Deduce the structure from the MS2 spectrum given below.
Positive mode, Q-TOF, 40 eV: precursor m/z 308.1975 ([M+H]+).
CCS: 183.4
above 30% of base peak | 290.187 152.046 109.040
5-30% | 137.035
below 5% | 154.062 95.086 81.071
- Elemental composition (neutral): C16H25N3O3
- Molecular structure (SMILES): CC(C)CCC1CCCC1NC(=O)c1cc(C(=O)O)nn1C
